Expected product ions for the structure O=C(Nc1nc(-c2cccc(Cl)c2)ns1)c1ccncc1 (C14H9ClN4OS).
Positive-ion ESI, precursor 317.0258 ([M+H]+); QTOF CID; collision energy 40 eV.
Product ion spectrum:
+++ > 30 % | 79.042; 180.023; 148.051; 107.037
++ 5–30 % | 105.045; 120.056
+ ≤ 5 % | 153.012
Ion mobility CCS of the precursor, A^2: 177.8
